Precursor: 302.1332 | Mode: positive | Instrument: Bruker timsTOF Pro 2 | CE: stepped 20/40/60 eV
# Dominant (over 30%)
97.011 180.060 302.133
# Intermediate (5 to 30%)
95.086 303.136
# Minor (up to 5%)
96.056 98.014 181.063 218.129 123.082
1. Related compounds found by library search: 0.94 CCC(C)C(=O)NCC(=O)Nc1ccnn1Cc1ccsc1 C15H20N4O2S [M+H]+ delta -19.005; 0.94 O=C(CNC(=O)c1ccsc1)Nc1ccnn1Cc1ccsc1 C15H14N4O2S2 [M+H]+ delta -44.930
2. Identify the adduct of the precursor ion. [M+H]+
3. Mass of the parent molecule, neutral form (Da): 301.1249
4. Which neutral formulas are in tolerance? C16H19N3OS (+3.5 ppm), C13H17F2N3O3 (+7.1 ppm), C13H23N3OS2 (-7.7 ppm), C9H16FN9S (+8.6 ppm), C13H15N7O2 (-9.3 ppm); 31 CHNOPSFCl formulas within 10 ppm
5. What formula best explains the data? C16H19N3OS
6. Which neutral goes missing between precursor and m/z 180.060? C8H10O
7. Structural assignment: O=C(Nc1ccnn1Cc1ccsc1)C1CC2CCC1C2
8. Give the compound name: N-{1-[(thiophen-3-yl)methyl]-1H-pyrazol-5-yl}bicyclo[2.2.1]heptane-2-carboxamide
